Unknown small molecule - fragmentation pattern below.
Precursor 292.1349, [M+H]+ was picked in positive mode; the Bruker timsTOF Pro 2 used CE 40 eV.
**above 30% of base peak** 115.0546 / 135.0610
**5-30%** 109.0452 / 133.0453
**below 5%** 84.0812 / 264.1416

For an [M+H]+ ion, the uncharged species has mass 292.1349 - 1.0073 = 291.1276 Da.
Elemental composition C16H18FNO3 (+1.9 ppm, RDBE 8), picked from 22 formulas within 10 ppm.
Peak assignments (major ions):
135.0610 C9H8F+, loss of C7H11NO3
133.0453 C9H6F+, loss of C7H13NO3
115.0546 C9H7+, loss of C7H12FNO3
109.0452 C7H6F+, loss of C9H13NO3; fluorobenzyl
Substructures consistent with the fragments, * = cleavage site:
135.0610 *C1(c2ccccc2F)CC1
133.0453 *C1(c2ccccc2F)CC1
115.0546 *c1ccccc1C1(*)CC1
The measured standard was 1-[1-(2-fluorophenyl)cyclopropanecarbonyl]piperidine-3-carboxylic acid (C16H18FNO3), SMILES O=C(O)C1CCCN(C(=O)C2(c3ccccc3F)CC2)C1.
